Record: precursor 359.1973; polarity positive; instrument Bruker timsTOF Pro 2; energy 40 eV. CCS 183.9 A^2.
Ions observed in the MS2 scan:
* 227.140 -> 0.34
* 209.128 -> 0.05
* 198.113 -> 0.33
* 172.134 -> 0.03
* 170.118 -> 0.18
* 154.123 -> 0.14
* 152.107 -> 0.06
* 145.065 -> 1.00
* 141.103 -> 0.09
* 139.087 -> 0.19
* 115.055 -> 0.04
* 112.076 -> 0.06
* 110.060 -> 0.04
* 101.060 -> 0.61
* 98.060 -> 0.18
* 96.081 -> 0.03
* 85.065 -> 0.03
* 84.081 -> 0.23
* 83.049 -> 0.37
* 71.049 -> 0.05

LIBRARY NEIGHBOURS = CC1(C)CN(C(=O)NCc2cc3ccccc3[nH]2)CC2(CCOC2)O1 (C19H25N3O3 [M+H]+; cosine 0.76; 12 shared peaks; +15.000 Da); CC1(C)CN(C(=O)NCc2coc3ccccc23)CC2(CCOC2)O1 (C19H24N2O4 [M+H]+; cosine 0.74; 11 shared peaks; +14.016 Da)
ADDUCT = [M+H]+
NEUTRAL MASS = 358.1893
FORMULA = C20H26N2O4
FRAGMENTS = 227.140 C11H19N2O3+, 198.113 C10H16NO3+, 145.065 C10H9O+, 101.060 C5H9O2+, 83.049 C5H7O+
SMILES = Cc1oc2ccccc2c1CNC(=O)N1CC(C)(C)OC2(CCOC2)C1
